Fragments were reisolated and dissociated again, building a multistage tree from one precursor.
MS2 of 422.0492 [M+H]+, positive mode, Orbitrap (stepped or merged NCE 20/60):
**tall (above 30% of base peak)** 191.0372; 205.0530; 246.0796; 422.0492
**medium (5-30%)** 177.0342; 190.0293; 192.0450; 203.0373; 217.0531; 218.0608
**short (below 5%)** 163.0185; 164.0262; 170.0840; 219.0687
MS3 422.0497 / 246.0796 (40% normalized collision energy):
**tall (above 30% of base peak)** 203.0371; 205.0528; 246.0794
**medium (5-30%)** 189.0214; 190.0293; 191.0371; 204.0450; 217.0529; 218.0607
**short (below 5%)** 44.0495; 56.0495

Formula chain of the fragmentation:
C19H18Cl2N3O2S+, minus C6H5ClO2S gives C13H13ClN3+
Best-fit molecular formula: C19H17Cl2N3O2S. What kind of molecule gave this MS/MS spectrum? Organoheterocyclic compounds > Diazinanes > Piperazines. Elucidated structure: O=S(=O)(c1ccc(Cl)cc1)N1CCN(c2ccnc3cc(Cl)ccc23)CC1.
